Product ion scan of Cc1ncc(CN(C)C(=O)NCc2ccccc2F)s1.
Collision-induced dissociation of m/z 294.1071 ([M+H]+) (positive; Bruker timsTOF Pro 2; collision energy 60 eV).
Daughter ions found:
dominant (30-100%) | 100.0221	109.0453
intermediate (5-30%) | 112.0220	70.9955	83.0296
minor (0-5%) | 68.0498	102.0380
CCS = 168.5
